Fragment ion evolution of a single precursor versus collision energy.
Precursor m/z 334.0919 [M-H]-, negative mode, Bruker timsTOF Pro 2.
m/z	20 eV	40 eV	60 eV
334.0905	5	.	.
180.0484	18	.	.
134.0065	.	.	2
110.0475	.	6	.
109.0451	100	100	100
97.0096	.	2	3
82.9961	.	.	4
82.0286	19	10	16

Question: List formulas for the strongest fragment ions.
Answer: 180.0484 C9H10NOS-; 109.0451 C7H6F-; 82.0286 C4H4NO-
Question: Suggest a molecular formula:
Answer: C17H18FNO3S
Question: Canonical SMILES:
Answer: c1cc(CC2(O)CCN(Cc3ccsc3C(=O)O)C2)ccc1F
Question: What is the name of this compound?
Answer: 3-({3-[(4-fluorophenyl)methyl]-3-hydroxypyrrolidin-1-yl}methyl)thiophene-2-carboxylic acid
